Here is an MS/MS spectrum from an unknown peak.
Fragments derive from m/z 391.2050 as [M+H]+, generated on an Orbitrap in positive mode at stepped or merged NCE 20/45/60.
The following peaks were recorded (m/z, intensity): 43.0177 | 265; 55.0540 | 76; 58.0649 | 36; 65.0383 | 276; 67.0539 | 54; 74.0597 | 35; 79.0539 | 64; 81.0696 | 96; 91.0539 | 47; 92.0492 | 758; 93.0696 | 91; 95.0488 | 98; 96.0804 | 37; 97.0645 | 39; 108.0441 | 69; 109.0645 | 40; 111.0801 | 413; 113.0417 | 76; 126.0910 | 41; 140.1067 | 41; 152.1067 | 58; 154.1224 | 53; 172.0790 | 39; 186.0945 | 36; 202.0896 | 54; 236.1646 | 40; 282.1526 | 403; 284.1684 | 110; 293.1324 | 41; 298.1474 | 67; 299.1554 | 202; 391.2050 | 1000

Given [M+H]+, one obtains M = 391.2050 - 1.0073 = 390.1977 Da.
formula_candidates=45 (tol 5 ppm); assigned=C21H30N2O3S; error=0.0 ppm; rdbe=8
Fragment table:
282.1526 C15H24NO2S+, loss of C6H7NO
111.0801 C7H11O+, loss of C14H20N2O2S
95.0488 C6H7O+, loss of C15H24N2O2S
92.0492 C6H6N+, loss of C15H25NO3S
81.0696 C6H9+, loss of C15H22N2O3S
65.0383 C5H5+, loss of C16H26N2O3S
43.0177 C2H3O+, loss of C19H28N2O2S
Substructure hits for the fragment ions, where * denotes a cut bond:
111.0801 *CC12COC(C)(C1)C2
95.0488 *C12COC(C)(C1)C2
Assigned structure CC12CC(CN3CCOC4(CCS(=O)(=Nc5ccccc5)CC4)C3)(CO1)C2; molecular formula C21H30N2O3S.
